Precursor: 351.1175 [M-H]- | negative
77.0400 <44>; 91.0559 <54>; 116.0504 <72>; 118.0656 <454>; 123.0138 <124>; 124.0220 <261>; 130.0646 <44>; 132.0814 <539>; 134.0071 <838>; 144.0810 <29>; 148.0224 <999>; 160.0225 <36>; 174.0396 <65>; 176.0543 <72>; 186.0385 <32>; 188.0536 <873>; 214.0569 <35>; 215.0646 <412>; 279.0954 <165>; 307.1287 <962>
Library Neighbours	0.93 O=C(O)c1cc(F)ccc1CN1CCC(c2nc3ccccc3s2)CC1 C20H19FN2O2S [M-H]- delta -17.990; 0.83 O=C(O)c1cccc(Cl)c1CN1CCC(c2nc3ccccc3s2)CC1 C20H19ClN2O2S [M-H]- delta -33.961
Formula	C20H20N2O2S
Precursor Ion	C20H19N2O2S-
Fragments	307.1287 C19H19N2S-, 188.0536 C11H10NS-, 148.0224 C8H6NS-, 134.0071 C7H4NS-, 132.0814 C9H10N-
Neutral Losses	CO2 (carbon dioxide) to 307.1287
Smiles	O=C(O)c1ccccc1CN1CCC(c2nc3ccccc3s2)CC1
Instrument	Bruker timsTOF Pro 2
Collision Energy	40 eV
Ccs	194.9
